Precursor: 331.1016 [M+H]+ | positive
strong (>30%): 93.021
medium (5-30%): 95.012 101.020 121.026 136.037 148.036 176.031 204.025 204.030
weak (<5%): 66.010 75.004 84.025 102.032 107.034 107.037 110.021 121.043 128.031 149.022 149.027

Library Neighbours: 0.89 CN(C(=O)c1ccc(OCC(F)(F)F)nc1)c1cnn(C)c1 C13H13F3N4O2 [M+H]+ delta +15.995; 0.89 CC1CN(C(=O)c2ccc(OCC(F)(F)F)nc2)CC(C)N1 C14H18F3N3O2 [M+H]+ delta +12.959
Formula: C13H13F3N4O3
Smiles: Cc1noc(C(C)NC(=O)c2ccc(OCC(F)(F)F)nc2)n1
Instrument: Bruker timsTOF Pro 2
Collision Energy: 60 eV
Ccs: 176.3
